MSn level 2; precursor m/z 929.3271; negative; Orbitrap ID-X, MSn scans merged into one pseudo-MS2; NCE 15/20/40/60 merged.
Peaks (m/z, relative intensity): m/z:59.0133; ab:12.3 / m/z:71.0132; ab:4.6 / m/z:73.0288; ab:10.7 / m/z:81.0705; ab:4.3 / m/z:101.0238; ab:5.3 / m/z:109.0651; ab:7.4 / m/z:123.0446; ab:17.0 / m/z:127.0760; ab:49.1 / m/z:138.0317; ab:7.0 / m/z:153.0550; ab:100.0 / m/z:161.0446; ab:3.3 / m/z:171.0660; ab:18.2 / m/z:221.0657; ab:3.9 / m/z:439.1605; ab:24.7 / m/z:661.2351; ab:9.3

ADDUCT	[M-H]-
NEUTRAL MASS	930.3369
PRECURSOR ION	C42H57O23-
FRAGMENTS	661.2351 C29H41O17-, 171.0660 C8H11O4-, 138.0317 C7H6O3-, 73.0288 C3H5O2-, 59.0133 C2H3O2-
DIAGNOSTIC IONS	59.0133 = acetate or sugar cross-ring ion
FORMULA	C42H58O23
RDBE	14
CLASS	Organic oxygen compounds > Organooxygen compounds
GROUPS	ester; alcohol; glycoside; benzene ring
SMILES	CC(=O)OCC1OC(OC(CC(=O)OCc2ccc(OC3OC(CO)C(O)C(O)C3O)cc2)(CC(C)C)C(=O)OCc2ccc(OC3OC(CO)C(O)C(O)C3O)cc2)C(O)C(O)C1O
NAME	Gymnoside III
